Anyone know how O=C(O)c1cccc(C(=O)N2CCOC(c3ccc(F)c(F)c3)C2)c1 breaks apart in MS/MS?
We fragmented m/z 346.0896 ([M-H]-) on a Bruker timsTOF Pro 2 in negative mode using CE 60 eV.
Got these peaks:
77.039   987 / 93.014   174 / 107.030   424 / 121.029   439 / 127.036   606 / 137.020   920 / 153.016   279 / 155.031   999.
